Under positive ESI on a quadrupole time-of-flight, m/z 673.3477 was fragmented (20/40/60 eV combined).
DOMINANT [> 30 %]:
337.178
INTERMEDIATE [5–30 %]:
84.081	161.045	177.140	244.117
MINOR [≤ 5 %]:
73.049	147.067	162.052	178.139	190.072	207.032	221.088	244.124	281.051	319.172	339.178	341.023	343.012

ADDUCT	[2M+H]+
NEUTRAL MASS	336.1699
FORMULA	C18H20N6O
FRAGMENTS	337.178 C18H21N6O+, 177.140 C11H17N2+, 161.045 C7H5N4O+
GROUPS	amide; aniline nitrogen; benzene ring; piperidine; pyrimidine
SMILES	n1cccn2nc(CC(=O)N3CCC(Nc4ccccc4)CC3)nc12
